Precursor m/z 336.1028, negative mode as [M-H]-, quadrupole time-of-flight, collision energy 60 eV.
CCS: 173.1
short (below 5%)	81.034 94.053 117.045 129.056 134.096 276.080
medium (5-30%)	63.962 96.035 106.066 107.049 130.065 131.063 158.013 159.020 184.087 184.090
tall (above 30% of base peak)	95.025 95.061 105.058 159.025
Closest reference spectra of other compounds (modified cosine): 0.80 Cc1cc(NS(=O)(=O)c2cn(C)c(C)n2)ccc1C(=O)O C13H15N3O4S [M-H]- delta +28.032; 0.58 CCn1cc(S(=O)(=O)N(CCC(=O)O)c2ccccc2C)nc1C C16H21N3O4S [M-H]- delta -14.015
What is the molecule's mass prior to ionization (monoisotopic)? 337.1096
Which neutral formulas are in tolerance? C15H25ClFNS2 (-0.1 ppm), C15H19N3O4S (+1.3 ppm), C16H15N7S (-2.6 ppm), C11H15N9O2S (+9.3 ppm); 67 CHNOPSFCl formulas within 10 ppm
What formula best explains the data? C15H19N3O4S
Annotated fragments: 276.080 C13H14N3O2S-, 134.096 C9H12N-, 130.065 C9H8N-, 106.066 C7H8N-, 105.058 C7H7N-, 95.061 C5H7N2-, 94.053 C5H6N2-, 63.962 O2S-
Proposed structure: Cc1nc(S(=O)(=O)Nc2cccc(CCCC(=O)O)c2)cn1C
